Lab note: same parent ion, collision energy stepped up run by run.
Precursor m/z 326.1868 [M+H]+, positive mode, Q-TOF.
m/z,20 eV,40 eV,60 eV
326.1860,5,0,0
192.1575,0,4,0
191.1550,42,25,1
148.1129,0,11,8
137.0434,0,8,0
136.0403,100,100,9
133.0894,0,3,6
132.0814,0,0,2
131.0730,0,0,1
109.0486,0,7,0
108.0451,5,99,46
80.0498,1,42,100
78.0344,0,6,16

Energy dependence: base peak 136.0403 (C7H6NO2+) at low CE -> 80.0498 (C5H6N+) at high CE.
Q: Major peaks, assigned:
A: 191.1550 C12H19N2+; 148.1129 C10H14N+; 136.0403 C7H6NO2+; 108.0451 C6H6NO+; 80.0498 C5H6N+; 78.0344 C5H4N+
Q: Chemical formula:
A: C19H23N3O2
Q: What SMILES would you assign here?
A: Cc1cccc(N2CCN(C(=O)Cn3ccccc3=O)CC2)c1C
